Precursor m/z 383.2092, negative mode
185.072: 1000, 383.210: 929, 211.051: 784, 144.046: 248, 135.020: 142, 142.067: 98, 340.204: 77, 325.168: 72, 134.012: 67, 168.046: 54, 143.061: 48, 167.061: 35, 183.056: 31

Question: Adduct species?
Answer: [M-H]-
Question: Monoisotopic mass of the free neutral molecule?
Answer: 384.2161
Question: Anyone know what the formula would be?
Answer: C21H28N4O3
Question: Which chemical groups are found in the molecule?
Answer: alcohol, tertiary amine, urea, benzene ring, pyridine, piperazine
Question: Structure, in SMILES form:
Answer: CCC1CN(C(=O)Nc2ccnc(Oc3ccccc3)c2)CCN1CC(C)O
Question: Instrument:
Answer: Bruker timsTOF Pro 2
Question: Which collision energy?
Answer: 40 eV
Question: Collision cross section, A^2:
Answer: 206.5
